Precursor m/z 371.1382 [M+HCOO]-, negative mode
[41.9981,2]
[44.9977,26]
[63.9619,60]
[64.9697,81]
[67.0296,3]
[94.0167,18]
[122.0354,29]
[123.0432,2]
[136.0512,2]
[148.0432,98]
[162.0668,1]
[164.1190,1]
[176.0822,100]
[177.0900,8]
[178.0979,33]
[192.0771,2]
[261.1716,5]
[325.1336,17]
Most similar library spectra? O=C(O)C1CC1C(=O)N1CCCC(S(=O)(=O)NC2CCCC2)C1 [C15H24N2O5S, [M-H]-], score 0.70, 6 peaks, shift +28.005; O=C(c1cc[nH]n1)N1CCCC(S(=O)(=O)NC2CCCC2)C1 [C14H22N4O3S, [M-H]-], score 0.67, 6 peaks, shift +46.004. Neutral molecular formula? C14H22N4O3S. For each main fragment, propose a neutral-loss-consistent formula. 325.1336 C14H21N4O3S-; 178.0979 C9H12N3O-; 176.0822 C9H10N3O-; 148.0432 C5H10NO2S-; 122.0354 C5H4N3O-; 94.0167 C4H2N2O-; 64.9697 HO2S-; 63.9619 O2S-. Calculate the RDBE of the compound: 6. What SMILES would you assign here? O=C(c1cn[nH]c1)N1CCC(S(=O)(=O)N2CCCCC2)CC1. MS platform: Orbitrap ID-X. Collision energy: 60% (normalized).
